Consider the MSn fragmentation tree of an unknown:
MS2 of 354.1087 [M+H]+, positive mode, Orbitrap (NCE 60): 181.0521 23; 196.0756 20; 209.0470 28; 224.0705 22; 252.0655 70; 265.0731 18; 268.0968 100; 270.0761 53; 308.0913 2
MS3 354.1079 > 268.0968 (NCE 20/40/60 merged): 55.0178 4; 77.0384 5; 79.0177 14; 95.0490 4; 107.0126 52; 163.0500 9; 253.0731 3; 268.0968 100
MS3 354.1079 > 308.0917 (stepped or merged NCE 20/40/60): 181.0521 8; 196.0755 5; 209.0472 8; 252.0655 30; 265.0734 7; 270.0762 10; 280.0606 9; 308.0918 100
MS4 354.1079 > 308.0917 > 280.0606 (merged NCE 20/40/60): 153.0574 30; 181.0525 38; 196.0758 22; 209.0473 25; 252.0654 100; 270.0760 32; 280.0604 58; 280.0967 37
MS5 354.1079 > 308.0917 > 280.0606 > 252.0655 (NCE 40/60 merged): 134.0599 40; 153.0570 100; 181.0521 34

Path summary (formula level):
C18H16N3O5+ -(H2N2O)-> C18H14NO4+ -(C2H4)-> C16H10NO4+ -(CO)-> C15H10NO3+
{"formula": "C18H15N3O5", "smiles": "COc1cccc(-c2c(C(=O)O)nnn2-c2ccc3c(c2)OCCO3)c1"}
